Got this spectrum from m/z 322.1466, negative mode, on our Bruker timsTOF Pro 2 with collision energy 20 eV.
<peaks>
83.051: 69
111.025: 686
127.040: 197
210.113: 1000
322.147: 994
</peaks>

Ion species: [M-H]-
Possible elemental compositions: C10H19F6N5 (-1.8 ppm), C17H22FNO4 (+1.8 ppm), C13H21N7OS (+3.2 ppm), C12H25N3O5S (+7.4 ppm); 31 CHNOPSFCl formulas within 10 ppm
Proposed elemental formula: C17H22FNO4
What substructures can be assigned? carboxylic acid, amide, benzene ring, piperidine, aryl fluoride
What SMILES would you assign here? CC(CC(=O)O)CC(=O)N1CCC(Oc2ccc(F)cc2)CC1
Name: 5-[4-(4-fluorophenoxy)piperidin-1-yl]-3-methyl-5-oxopentanoic acid
